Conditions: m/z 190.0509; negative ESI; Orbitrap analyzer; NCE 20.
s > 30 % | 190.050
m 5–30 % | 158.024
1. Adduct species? [M-H]-
2. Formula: C10H9NO3
3. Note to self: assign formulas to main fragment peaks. 158.024 C9H4NO2-
4. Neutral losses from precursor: CH4O (methanol) to 158.024
5. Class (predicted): Organoheterocyclic compounds > Indoles and derivatives
6. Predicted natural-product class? Alkaloids > Tryptophan alkaloids
7. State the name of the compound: Methyl 5-hydroxy-1H-indole-3-carboxylate
8. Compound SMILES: COC(=O)c1c[nH]c2ccc(O)cc12
9. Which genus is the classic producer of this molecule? Hyrtios
